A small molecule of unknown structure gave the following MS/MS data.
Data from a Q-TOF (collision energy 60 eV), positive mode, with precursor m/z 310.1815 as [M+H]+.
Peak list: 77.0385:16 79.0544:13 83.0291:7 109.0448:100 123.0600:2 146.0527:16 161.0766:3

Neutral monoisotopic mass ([M+H]+): 310.1815 - 1.0073 = 309.1742 Da
Elemental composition C17H24FNO3 (+0.7 ppm, RDBE 6), picked from 19 formulas within 10 ppm.
Fragments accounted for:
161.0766 C11H10F+, loss of C6H15NO3
146.0527 C10H7F+, loss of C7H18NO3
109.0448 C7H6F+, loss of C10H19NO3; fluorobenzyl
79.0544 C6H7+, loss of C11H18FNO3
77.0385 C6H5+, loss of C11H20FNO3; phenyl
Matched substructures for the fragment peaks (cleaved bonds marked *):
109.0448 *Cc1cccc(F)c1
79.0544 *c1cccc(*)c1
77.0385 *c1cccc(*)c1
The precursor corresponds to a C17H24FNO3 species with structure CC(CC(=O)NC1CC(CO)(CO)C1)Cc1cccc(F)c1.
